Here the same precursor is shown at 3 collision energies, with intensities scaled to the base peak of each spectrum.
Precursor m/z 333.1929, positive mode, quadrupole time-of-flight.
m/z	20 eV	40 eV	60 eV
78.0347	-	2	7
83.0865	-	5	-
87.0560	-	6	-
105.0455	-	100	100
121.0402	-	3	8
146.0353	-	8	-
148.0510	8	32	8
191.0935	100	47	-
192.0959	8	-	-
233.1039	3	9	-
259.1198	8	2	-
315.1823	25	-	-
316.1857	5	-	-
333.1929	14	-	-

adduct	[M+H]+
fragments	315.1823 C17H23N4O2+; 191.0935 C9H11N4O+; 148.0510 C7H6N3O+
formula	C17H24N4O3
smiles	CN(Cc1nc(-c2cccnc2)no1)C(=O)CC(O)CC(C)(C)C
